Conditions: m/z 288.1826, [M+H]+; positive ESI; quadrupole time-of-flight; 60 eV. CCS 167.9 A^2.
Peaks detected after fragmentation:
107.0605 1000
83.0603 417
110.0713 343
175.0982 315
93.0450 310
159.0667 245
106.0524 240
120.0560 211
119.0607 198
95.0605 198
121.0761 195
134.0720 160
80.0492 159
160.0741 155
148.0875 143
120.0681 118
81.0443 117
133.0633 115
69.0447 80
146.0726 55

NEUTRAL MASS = 287.1746
PRECURSOR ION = C15H22N5O+
FRAGMENTS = 175.0982 C9H11N4+; 110.0713 C5H8N3+; 83.0603 C4H7N2+
FORMULA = C15H21N5O
GROUPS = amide, imidazole
SMILES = Cn1ccnc1C(NC(=O)CC1CCC1)c1nccn1C
